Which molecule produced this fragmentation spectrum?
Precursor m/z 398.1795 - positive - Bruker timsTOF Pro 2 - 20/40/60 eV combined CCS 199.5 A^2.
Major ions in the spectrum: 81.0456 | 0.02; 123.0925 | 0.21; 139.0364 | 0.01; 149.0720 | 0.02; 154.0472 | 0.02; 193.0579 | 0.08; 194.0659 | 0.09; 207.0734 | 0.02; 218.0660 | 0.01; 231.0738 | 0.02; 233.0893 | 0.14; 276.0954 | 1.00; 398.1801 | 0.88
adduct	[M+H]+
formula	C21H21F2N5O
groups	amide; benzene ring; imidazole; aryl fluoride
smiles	O=C(NC1CCc2nc(-c3ccc(F)cc3F)cn2C1)c1ncc2n1CCCC2
